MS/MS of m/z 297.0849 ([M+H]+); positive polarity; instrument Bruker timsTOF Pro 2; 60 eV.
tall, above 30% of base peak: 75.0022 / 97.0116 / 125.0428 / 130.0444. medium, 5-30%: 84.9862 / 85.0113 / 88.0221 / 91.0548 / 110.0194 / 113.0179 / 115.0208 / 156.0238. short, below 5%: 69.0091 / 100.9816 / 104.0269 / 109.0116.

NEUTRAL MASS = 296.0766
PRECURSOR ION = C12H17N4OS2+
FRAGMENTS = 156.0238 C5H6N3OS+; 130.0444 C4H8N3S+; 125.0428 C7H9S+; 113.0179 C4H5N2S+; 110.0194 C6H6S+; 109.0116 C6H5S+; 85.0113 C4H5S+; 84.9862 C2HN2S+
FORMULA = C12H16N4OS2
RDBE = 7
SMILES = CCc1nnc(NC(=O)NC(C)(C)c2cccs2)s1
